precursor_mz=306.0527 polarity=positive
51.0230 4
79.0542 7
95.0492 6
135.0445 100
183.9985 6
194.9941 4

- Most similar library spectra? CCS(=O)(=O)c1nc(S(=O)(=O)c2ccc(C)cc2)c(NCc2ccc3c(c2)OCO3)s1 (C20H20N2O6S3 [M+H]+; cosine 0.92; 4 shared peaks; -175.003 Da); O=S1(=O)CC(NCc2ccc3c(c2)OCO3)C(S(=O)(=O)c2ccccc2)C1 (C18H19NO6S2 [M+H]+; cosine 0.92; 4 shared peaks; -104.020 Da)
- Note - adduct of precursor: [M+H]+
- Neutral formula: C15H12ClNO4
- Major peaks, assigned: 135.0445 C8H7O2+, 95.0492 C6H7O+, 79.0542 C6H7+
- Which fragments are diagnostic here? 135.0445 = methylenedioxybenzyl or methoxybenzoyl
- Any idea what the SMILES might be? O=C(O)c1cc(NCc2ccc3c(c2)OCO3)ccc1Cl
- Instrument: Orbitrap ID-X
- CE: NCE 45%
